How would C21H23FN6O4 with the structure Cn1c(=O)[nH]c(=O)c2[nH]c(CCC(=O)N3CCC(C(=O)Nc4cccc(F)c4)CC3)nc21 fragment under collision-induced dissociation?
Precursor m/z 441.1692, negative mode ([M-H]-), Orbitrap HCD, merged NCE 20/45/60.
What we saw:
strong (>30%): 110.0412 [C6H5FN-] 191.0577 [C8H7N4O2-] 219.0526 [C9H7N4O3-] 221.1099 [C12H14FN2O-] 441.1692 [C21H22FN6O4-]
medium (5-30%): 148.0519 176.0468 [C8H6N3O2-] 178.0499 261.1363 304.1424
weak (<5%): 41.9984 [CNO-] 165.0417 [C6H5N4O2-] 177.0421 [C7H5N4O2-] 330.1221 [C15H16N5O4-]
